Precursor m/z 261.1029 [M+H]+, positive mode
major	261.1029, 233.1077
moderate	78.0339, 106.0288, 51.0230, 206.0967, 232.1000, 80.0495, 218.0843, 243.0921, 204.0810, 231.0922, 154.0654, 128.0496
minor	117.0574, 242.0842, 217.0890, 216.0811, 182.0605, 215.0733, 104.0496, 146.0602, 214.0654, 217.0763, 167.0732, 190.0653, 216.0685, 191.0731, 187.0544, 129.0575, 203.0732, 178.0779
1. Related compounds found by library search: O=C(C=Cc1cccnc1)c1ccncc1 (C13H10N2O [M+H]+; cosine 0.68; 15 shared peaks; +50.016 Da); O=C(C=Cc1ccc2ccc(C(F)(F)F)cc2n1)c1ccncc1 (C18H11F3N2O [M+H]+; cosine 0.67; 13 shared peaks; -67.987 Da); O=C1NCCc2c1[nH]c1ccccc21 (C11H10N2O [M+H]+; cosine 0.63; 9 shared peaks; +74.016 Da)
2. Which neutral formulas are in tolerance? C6H17FN4O4S (+0.7 ppm), C14H13FN2O2 (-1.9 ppm), C17H12N2O (+2.5 ppm), C16H17ClO (-4.5 ppm); 11 CHNOPSFCl formulas within 5 ppm
3. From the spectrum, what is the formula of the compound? C17H12N2O
4. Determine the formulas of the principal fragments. 233.1077 C16H13N2+; 106.0288 C6H4NO+; 78.0339 C5H4N+
5. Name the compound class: Organoheterocyclic compounds / Quinolines and derivatives
6. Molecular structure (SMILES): O=C(C=Cc1ccc2ccccc2n1)c1ccncc1
7. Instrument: Orbitrap ID-X, MSn scans merged into one pseudo-MS2
8. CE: stepped or merged NCE 20/40/45/60
